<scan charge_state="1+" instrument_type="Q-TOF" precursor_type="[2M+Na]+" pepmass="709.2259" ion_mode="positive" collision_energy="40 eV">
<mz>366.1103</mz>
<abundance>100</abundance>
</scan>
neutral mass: 343.1200
formula: C17H18ClN5O
precursor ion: C34H36Cl2N10NaO2+
